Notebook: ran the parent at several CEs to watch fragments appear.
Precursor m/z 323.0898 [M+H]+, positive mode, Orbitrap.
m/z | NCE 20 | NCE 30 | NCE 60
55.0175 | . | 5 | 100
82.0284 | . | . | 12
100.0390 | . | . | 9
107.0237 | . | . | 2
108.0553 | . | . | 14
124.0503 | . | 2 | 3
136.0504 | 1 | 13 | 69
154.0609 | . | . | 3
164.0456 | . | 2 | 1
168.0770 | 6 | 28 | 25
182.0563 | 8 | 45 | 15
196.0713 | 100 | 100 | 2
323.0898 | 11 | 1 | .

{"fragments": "196.0713 C8H10N3O3+; 182.0563 C7H8N3O3+; 168.0770 C7H10N3O2+; 136.0504 C6H6N3O+; 108.0553 C5H6N3+", "formula": "C14H15ClN4O3", "smiles": "COCc1cc(=O)n(CC(=O)Nc2ccc(Cl)cc2)c(N)n1", "name": "2-[2-AMINO-4-(METHOXYMETHYL)-6-OXO-1,6-DIHYDROPYRIMIDIN-1-YL]-N-(4-CHLOROPHENYL)ACETAMIDE"}
